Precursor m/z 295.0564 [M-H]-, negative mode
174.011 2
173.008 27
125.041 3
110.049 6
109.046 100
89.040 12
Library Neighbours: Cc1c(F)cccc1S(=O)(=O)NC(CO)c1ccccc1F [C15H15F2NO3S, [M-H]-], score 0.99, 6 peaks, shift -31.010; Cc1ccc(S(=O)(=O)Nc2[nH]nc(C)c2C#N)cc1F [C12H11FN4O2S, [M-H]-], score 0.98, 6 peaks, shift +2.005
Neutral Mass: 296.0631
Formula: C13H13FN2O3S
Fragments: 173.008 C7H6FO2S-, 109.046 C7H6F-, 89.040 C7H5-
Groups: sulfonamide, benzene ring, aryl fluoride
Smiles: Cc1ccc(S(=O)(=O)Nc2nocc2C2CC2)cc1F
Name: N-(4-cyclopropyl-1,2-oxazol-3-yl)-3-fluoro-4-methylbenzene-1-sulfonamide
Instrument: Bruker timsTOF Pro 2
Collision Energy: 40 eV
Ccs: 166.4
